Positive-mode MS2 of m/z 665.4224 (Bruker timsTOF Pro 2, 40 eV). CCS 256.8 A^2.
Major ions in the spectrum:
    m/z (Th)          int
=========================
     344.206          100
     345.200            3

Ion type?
[2M+Na]+
What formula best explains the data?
C16H27N5O2
